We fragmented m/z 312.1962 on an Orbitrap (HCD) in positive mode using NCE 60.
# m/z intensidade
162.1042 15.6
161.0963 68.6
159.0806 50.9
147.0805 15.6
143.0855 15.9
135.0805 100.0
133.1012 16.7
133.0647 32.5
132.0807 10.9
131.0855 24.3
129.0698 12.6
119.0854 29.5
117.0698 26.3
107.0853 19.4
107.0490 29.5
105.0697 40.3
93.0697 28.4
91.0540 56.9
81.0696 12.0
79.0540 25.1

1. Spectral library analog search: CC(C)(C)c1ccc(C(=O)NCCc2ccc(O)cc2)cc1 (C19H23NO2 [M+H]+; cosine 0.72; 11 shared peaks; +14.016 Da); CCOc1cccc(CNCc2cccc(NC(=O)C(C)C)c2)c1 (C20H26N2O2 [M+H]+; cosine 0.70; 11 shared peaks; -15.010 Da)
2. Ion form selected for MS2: [M+H]+
3. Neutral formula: C20H25NO2
4. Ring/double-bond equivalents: 9
5. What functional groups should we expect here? ketone, alcohol, nitrile, steroid-type tetracycle
6. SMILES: CC12CCC3=C4CCC(=O)C=C4CCC3C1CCC2(O)CC#N
7. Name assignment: Dienogest
